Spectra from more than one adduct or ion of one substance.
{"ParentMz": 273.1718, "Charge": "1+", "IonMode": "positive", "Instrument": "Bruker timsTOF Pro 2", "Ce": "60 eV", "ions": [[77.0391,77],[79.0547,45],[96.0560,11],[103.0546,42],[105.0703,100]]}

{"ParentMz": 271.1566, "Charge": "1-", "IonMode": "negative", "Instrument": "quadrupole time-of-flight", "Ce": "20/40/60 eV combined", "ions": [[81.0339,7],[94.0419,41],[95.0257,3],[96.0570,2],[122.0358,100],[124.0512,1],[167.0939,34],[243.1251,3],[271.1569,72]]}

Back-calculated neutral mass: 272.1645 from 273.1718 as [M+H]+, 272.1639 from 271.1566 as [M-H]-.
{"formula": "C15H20N4O", "fragments": "from the [M+H]+ precursor, 105.0703 C8H9+; 103.0546 C8H7+; 96.0560 C4H6N3+; 79.0547 C6H7+; 77.0391 C6H5+", "smiles": "O=C(CCc1nnc[nH]1)N(CC)Cc1ccccc1C"}
